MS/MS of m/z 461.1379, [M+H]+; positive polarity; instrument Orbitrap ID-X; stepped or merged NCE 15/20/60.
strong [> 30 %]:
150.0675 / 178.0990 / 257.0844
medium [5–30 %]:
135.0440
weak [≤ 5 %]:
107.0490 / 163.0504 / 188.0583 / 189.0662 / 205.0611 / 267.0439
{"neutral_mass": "460.1304", "precursor_ion": "C22H25N2O7S+", "fragments": "257.0844 C12H17O4S+, 178.0990 C11H14O2+, 150.0675 C9H10O2+, 135.0440 C8H7O2+, 107.0490 C7H7O+", "formula": "C22H24N2O7S", "rdbe": "12", "class": "Organoheterocyclic compounds > Isoindoles and derivatives > Isoindolines", "groups": "amide, imide, sulfone, methoxy, benzene ring", "smiles": "O=C(C)Nc1cccc2c1C(=O)N(C(CS(C)(=O)=O)c1ccc(OC)c(OCC)c1)C2=O", "name": "Apremilast"}
